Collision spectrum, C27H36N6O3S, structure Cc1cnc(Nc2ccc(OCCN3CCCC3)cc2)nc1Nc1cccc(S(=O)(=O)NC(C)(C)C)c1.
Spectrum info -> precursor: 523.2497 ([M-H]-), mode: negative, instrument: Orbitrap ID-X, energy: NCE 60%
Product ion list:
63.9618   13 O2S- | 132.0323   85 | 133.0403   10 | 136.0433   14 C4H10NO2S- | 287.0915   9 | 288.1010   10 | 289.1082   35 | 290.1162   100 | 305.1396   20 | 346.1652   12 | 410.1280   47 C20H20N5O3S- | 424.1434   33 C21H22N5O3S- | 425.1518   25
